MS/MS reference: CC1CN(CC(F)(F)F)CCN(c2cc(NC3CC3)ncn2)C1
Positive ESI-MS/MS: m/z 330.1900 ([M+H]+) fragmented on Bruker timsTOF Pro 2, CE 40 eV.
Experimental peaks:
below 5%: 135.072 [C5H9F2N2+]	138.053 [C5H7F3N+]	180.100 [C8H13F3N+]
5-30%: 112.038 [C3H5F3N+]	133.077 [C8H9N2+]	136.087 [C7H10N3+]	140.069 [C5H9F3N+]	149.090 [C6H11F2N2+]	150.100	191.130 [C10H15N4+]	205.146 [C11H17N4+]	288.144 [C12H17F3N5+]
above 30% of base peak: 163.099 [C8H11N4+]	177.114 [C9H13N4+]	330.191 [C15H23F3N5+]
